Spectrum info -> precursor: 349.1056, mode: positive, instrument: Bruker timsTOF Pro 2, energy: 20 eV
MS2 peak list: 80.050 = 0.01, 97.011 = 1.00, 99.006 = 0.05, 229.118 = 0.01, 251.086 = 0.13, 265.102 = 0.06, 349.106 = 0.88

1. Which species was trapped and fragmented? [M+H]+
2. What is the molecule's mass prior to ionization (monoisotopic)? 348.0978
3. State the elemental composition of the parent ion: C14H22FN2O3S2+
4. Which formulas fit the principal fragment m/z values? 265.102 C10H18FN2O3S+; 251.086 C9H16FN2O3S+; 97.011 C5H5S+
5. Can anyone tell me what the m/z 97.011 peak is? C5H5S+
6. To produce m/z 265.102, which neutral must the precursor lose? C4H4S
7. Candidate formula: C14H21FN2O3S2
8. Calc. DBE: 5
9. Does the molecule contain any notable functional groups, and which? amide, tertiary amine, pyrrolidine, thiophene
10. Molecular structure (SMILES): C1(CN(C)C(=O)CS(C)(=O)=O)CC(F)CN1Cc1cccs1
